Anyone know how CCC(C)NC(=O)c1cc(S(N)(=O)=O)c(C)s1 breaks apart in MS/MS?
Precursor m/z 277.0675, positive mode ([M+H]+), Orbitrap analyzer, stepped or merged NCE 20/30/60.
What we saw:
44.0130 4
53.0385 12
57.0699 8
68.9792 3
85.0105 7
94.9948 56
97.0106 32
99.0262 4
113.0055 7
125.0054 5
140.0165 4
156.0113 7
157.9489 4
158.9568 6
160.9726 18
186.9519 17
203.9785 95
221.0051 100
260.0406 4
277.0678 65
